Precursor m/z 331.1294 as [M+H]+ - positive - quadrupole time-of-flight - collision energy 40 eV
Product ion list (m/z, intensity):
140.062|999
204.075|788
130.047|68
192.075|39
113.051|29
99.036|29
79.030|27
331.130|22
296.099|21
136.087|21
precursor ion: C13H15F4N6+
formula: C13H14F4N6
groups: trifluoromethyl, aryl fluoride
smiles: CN(Cc1nnc2n1CC(C(F)(F)F)CC2)c1nccnc1F
